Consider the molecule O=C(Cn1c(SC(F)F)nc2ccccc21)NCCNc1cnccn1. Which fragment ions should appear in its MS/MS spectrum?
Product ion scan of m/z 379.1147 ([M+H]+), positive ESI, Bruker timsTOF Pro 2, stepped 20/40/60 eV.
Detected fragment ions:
High: 122.0718 [C6H8N3+]; 163.0331; 295.1309 [C15H15N6O+]. Mid: 95.0609; 119.0609 [C7H7N2+]; 174.0667 [C9H8N3O+]; 191.0276 [C9H7N2OS+]; 379.1156 [C16H17F2N6OS+].
CCS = 182.1
